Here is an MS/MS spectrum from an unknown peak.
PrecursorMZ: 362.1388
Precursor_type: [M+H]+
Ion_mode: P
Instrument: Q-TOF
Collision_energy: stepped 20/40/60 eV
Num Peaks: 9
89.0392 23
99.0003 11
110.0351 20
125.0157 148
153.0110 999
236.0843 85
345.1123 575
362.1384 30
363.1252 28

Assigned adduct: [M+H]+. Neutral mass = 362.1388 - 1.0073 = 361.1315 Da.
Accurate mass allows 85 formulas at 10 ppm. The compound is C17H20ClN5O2 (+2.7 ppm, 10 rings plus double bonds).
Top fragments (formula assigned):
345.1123 C17H18ClN4O2+, loss of ammonia (H3N)
236.0843 C13H15ClNO+, loss of C4H6N4O
153.0110 C8H6ClO+, loss of C9H15N5O
125.0157 C7H6Cl+, loss of C10H15N5O2; chlorobenzyl
The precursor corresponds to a C17H20ClN5O2 species with structure Cc1ccc(C(=O)N2CCC(n3cnc(C(N)=O)c3N)CC2)c(Cl)c1.
